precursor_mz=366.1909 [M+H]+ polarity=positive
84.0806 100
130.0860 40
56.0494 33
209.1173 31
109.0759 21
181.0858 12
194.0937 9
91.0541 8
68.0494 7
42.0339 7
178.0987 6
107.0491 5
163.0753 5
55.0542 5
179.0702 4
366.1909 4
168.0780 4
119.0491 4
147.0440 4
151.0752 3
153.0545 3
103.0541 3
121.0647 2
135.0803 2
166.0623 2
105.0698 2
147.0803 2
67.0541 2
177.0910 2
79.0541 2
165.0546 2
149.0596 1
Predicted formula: C19H27NO6. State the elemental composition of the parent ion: C19H28NO6+. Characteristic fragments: 91.0541 = benzyl/tropylium, 84.0806 = tetrahydropyridinium (piperidine type). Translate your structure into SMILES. CCC(C(=O)N1CCCCC1C(=O)O)c1cc(OC)c(OC)c(OC)c1. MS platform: Orbitrap ID-X, MSn scans merged into one pseudo-MS2. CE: merged NCE 15/20/40/60.
